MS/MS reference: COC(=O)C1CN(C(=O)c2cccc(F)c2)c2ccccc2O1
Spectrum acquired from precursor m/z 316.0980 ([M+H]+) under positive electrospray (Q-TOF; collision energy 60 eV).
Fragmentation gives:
(74.015; 5) C6H2+
(75.023; 15) C6H3+
(95.029; 100) C6H4F+
(123.024; 17) C7H4FO+
